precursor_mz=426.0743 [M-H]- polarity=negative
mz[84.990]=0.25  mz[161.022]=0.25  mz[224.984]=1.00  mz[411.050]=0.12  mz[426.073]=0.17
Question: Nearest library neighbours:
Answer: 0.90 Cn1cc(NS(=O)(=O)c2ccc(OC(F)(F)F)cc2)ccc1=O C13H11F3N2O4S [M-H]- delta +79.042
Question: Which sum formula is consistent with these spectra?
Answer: C18H16F3N3O4S
Question: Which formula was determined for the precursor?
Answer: C18H15F3N3O4S-
Question: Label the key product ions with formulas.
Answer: 224.984 C7H4F3O3S-; 161.022 C7H4F3O-; 84.990 CF3O-
Question: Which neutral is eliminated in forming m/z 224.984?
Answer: C11H11N3O
Question: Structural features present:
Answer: sulfonamide, benzene ring, pyrazole, trifluoromethyl
Question: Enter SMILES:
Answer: Cc1c(NS(=O)(=O)c2ccc(OC(F)(F)F)cc2)c(=O)n(-c2ccccc2)n1C
Question: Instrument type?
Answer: Bruker timsTOF Pro 2
Question: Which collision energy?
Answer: stepped 20/40/60 eV
Question: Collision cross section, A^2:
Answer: 194.5
